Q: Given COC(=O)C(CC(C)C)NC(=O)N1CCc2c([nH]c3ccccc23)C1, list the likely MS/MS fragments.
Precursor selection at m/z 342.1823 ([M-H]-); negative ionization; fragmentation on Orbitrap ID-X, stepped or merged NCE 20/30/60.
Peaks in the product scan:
m/z (Th), rel_int, assignment
41.998, 19, CNO-
112.003, 7, C4H2NO3-
142.065, 100, C10H8N-
155.081, 7, C7H11N2O2-
169.076, 33, C11H9N2-
171.091, 60, C11H11N2-
224.081, 30, C13H10N3O-
267.148, 7, C17H19N2O-
274.126, 26, 
282.159, 8, C17H20N3O-
310.154, 95, C18H20N3O2-
342.181, 22, C19H24N3O3-
